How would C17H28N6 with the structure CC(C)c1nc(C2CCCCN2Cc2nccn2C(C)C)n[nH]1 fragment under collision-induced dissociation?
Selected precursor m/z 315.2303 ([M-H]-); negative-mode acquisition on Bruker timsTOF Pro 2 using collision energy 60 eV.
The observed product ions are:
{"ions": [[120.0556, 17, "C6H6N3-"], [121.0638, 22, "C6H7N3-"], [123.0803, 18, "C6H9N3-"], [135.0671, 31, "C6H7N4-"], [136.0881, 100, "C7H10N3-"], [149.0957, 19, "C8H11N3-"], [162.1039, 16, "C9H12N3-"], [193.1455, 27, "C10H17N4-"]]}
CCS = 178.1
